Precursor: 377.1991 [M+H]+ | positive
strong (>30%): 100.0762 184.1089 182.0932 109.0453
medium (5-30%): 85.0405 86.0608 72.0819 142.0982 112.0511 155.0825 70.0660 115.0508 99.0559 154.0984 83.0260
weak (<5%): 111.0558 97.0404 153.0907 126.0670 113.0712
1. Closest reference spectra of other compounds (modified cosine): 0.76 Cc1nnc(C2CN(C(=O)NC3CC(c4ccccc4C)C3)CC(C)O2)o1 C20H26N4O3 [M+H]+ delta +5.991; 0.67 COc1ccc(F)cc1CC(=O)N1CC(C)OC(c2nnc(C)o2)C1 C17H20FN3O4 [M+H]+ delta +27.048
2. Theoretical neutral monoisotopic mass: 376.1911
3. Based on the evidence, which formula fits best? C19H25FN4O3
4. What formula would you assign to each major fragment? 109.0453 C7H6F+; 100.0762 C5H10NO+; 85.0405 C3H5N2O+
5. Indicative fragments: 109.0453 = fluorobenzyl; 100.0762 = methylene-morpholinium
6. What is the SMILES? CCC(Cc1ccc(F)cc1)NC(=O)N1CC(C)OC(c2nnc(C)o2)C1
7. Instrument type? Bruker timsTOF Pro 2
8. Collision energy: 40 eV
9. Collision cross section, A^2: 186.6
